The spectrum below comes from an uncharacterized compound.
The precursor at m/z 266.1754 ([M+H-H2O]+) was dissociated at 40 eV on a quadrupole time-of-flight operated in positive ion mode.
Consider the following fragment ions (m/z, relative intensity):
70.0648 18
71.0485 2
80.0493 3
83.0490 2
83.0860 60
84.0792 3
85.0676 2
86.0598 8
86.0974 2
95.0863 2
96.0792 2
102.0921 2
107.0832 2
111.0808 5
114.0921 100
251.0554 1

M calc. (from [M+H-H2O]+): 266.1754 + 17.0033 = 283.1787 Da
We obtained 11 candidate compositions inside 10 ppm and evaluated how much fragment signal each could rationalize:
C15H25NO4 +1.2 ppm, 95%
C9H26N5O3P +4.8 ppm, 95%
C8H22FN7O3 +6.6 ppm, 95%
Result: C15H25NO4 (+1.2 ppm, RDBE 4). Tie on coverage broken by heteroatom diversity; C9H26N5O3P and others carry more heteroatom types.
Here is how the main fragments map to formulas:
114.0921 C6H12NO+, loss of C9H12O2
111.0808 C7H11O+, loss of C8H13NO2
86.0598 C4H8NO+, loss of C11H16O2
83.0860 C6H11+, loss of C9H13NO3
70.0648 C4H8N+, loss of C11H16O3
Here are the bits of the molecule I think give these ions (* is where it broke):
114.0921 *CN(*)CC1CCCO1
111.0808 *C(=O)C1CCCCC1
83.0860 *C1CCCCC1
Candidate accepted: O=C(O)CCN(CC1CCCO1)C(=O)C1CCCCC1, C15H25NO4.
